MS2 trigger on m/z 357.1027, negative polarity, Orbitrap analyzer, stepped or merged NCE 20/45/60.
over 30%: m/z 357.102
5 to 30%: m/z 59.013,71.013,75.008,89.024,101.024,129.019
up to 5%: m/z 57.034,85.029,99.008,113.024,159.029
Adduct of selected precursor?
[M-H]-
Formulas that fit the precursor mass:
C12H19ClN8OS (+2.4 ppm), C12H22O12 (-3.2 ppm), C19H19ClN2O3 (+4.3 ppm); 51 CHNOPSFCl formulas within 5 ppm
Chemical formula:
C12H22O12
Write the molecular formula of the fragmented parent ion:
C12H21O12-
Which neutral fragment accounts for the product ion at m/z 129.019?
C7H16O8
In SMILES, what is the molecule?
C(O)(CO)C(OC1OC(CO)C(O)C(O)C1O)C(O)C(O)C(=O)O
What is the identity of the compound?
Lactobionic acid
